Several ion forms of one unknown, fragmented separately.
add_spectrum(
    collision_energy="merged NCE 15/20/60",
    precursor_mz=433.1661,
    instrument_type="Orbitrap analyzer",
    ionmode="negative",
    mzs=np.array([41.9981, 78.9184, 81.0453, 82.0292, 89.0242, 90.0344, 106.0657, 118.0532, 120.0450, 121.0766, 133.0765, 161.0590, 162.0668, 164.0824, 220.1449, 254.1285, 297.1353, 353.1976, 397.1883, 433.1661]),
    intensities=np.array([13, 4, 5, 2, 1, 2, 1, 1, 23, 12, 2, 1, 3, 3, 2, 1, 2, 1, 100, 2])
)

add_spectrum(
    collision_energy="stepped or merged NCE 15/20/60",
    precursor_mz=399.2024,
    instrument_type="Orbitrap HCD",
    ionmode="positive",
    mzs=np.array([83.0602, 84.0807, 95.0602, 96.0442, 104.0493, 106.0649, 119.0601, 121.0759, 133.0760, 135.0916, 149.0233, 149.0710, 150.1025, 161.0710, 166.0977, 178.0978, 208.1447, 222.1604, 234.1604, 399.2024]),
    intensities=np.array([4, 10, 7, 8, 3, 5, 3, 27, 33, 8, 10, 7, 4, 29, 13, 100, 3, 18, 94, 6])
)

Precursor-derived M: 398.1967 from 433.1661 as [M+Cl]-; 398.1951 from 399.2024 as [M+H]+.
- Formula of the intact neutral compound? C21H26N4O4
- Major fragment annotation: from the [M+H]+ precursor, 234.1604 C13H20N3O+; 178.0978 C9H12N3O+; 161.0710 C9H9N2O+; 133.0760 C8H9N2+; 121.0759 C7H9N2+
- Elucidated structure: CC(C)(C)N1C(=O)CC(CNC(=O)c2cccc(C(=O)O)c2)C1c1cnn(C)c1
